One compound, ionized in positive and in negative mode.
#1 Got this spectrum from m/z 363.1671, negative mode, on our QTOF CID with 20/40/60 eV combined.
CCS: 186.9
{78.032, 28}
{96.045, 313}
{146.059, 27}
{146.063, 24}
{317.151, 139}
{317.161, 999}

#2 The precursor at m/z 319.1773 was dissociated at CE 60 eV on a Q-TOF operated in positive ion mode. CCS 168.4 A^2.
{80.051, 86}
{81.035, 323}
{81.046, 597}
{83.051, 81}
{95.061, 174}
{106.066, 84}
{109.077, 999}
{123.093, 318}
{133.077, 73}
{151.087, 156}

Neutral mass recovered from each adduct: 318.1689 from 363.1671 as [M+HCOO]-, 318.1700 from 319.1773 as [M+H]+.
Based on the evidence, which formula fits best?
C16H22N4O3
Major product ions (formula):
from the [M+H]+ precursor, 123.093 C7H11N2+, 109.077 C6H9N2+, 95.061 C5H7N2+, 81.046 C4H5N2+, 81.035 C5H5O+
Best-matching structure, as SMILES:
CCn1cc(C2OCCCC2NC(=O)NCc2ccco2)cn1
